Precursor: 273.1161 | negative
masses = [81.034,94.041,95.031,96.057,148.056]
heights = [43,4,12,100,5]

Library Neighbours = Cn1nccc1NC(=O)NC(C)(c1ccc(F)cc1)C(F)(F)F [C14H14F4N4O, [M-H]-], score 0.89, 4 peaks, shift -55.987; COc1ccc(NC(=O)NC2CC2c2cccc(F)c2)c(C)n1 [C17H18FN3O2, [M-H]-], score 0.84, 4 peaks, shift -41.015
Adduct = [M-H]-
Formula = C14H15FN4O
Precursor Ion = C14H14FN4O-
Fragments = 148.056 C9H7FN-; 96.057 C4H6N3-; 95.031 C6H4F-; 94.041 C4H4N3-
Smiles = Cn1nccc1NC(=O)NC1CC1c1ccc(F)cc1
Instrument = Bruker timsTOF Pro 2
Collision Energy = 40 eV
Ccs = 167.8
